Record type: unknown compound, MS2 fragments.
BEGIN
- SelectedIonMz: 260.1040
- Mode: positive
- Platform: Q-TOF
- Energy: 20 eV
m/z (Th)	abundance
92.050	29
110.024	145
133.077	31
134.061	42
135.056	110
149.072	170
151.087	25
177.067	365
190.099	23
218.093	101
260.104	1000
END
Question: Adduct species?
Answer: [M+H]+
Question: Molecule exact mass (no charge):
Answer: 259.0957
Question: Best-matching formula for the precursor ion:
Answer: C13H14N3O3+
Question: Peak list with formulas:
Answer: 218.093 C11H12N3O2+, 177.067 C9H9N2O2+, 149.072 C8H9N2O+, 135.056 C7H7N2O+, 134.061 C8H8NO+, 133.077 C8H9N2+, 110.024 C5H4NO2+
Question: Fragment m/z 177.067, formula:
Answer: C9H9N2O2+
Question: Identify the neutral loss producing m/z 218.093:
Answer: C2H2O
Question: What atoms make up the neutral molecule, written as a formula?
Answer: C13H13N3O3
Question: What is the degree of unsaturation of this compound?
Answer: 9
Question: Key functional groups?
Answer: amide; pyridine
Question: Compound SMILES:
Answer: Cc1cnc2c(c1)N(C(=O)c1cc(C)on1)CCO2
